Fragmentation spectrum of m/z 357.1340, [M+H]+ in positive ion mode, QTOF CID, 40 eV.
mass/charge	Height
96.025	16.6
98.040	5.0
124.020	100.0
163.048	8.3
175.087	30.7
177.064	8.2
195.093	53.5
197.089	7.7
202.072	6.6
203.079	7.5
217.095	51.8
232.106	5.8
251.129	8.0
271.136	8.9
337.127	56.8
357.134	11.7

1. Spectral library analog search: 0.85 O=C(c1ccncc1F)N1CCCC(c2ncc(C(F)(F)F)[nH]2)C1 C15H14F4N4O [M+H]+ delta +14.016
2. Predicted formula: C16H16F4N4O
3. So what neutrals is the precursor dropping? FH (hydrogen fluoride) to 337.127
4. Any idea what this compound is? 3-fluoro-4-{3-[1-methyl-4-(trifluoromethyl)-1H-imidazol-2-yl]piperidine-1-carbonyl}pyridine
5. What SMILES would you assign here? Cn1cc(C(F)(F)F)nc1C1CCCN(C(=O)c2ccncc2F)C1
